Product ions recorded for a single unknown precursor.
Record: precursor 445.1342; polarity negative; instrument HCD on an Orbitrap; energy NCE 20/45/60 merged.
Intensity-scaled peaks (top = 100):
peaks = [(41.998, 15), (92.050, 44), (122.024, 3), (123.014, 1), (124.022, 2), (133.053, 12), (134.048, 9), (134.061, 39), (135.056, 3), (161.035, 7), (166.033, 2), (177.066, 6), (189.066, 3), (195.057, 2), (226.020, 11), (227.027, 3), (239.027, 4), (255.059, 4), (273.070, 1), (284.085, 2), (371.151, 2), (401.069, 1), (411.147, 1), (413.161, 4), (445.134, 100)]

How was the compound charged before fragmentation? [M-H]-
Write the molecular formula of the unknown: C24H22N4O3S
Which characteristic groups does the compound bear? amide, lactam, benzene ring, pyridine
Title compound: 4-ACETAMIDO-N-[(6-ETHYL-5-OXO-5,6-DIHYDROPYRIDO[2,3-B][1,5]BENZOTHIAZEPIN-9-YL)METHYL]BENZAMIDE
What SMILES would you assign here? CCN1C(=O)c2cccnc2Sc2cc(CNC(=O)c3ccc(NC(C)=O)cc3)ccc21
